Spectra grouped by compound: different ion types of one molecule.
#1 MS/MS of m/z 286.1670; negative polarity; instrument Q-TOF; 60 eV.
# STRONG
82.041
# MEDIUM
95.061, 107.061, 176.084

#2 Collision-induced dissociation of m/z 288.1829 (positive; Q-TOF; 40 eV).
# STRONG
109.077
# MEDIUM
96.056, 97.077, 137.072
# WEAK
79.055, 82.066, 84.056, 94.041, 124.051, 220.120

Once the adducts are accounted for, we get 287.1743 from 286.1670 as [M-H]-; 287.1756 from 288.1829 as [M+H]+.
FORMULA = C15H21N5O
FRAGMENTS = from the [M+H]+ precursor, 137.072 C7H9N2O+, 124.051 C5H6N3O+, 109.077 C6H9N2+, 97.077 C5H9N2+, 96.056 C4H6N3+
SMILES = Cc1cc(C)n(CC(=O)Nc2ccnn2C2CCCC2)n1
